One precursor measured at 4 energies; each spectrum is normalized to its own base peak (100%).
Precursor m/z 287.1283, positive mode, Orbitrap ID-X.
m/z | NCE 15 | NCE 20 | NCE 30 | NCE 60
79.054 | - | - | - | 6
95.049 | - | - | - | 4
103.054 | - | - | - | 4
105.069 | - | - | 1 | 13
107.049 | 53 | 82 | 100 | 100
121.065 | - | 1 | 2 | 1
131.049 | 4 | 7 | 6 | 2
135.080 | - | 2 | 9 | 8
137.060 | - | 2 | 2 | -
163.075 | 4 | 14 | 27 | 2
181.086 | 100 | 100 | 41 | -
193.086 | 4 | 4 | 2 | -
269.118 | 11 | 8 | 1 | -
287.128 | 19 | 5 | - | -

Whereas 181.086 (C10H13O3+) is the most intense fragment under gentle conditions, 107.049 (C7H7O+) prevails under harsh ones.
How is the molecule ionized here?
[M+H]+
Annotated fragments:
269.118 C17H17O3+, 181.086 C10H13O3+, 163.075 C10H11O2+, 107.049 C7H7O+, 105.069 C8H9+
Molecular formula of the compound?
C17H18O4
Suggested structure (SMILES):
COc1cccc(OC)c1C(=O)CCc1ccc(O)cc1
